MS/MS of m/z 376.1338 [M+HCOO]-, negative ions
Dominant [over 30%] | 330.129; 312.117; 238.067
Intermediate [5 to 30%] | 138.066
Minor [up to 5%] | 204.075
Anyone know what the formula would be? C17H21N3O2S. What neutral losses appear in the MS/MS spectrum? CH2O2 (formic acid from the adduct) to 330.129. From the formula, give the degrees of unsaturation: 9. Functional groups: amide; alcohol; benzene ring; pyrrolidine; thiazole. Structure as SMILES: O=C(NCC(O)Cc1ccccc1)C1CCCN1c1nccs1. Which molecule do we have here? N-(2-hydroxy-3-phenylpropyl)-1-(1,3-thiazol-2-yl)pyrrolidine-2-carboxamide. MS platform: Bruker timsTOF Pro 2. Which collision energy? 20 eV. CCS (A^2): 191.7.
